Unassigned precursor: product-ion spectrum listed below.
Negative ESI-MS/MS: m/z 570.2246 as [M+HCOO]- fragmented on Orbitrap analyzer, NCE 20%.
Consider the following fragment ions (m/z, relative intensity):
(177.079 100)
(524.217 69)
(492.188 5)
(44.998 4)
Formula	C31H31N3O5
Smiles	COc1ccc(C2Nc3ccccc3C(=O)N2Cc2ccco2)cc1COc1c(C)cc(NC(C)=O)cc1C
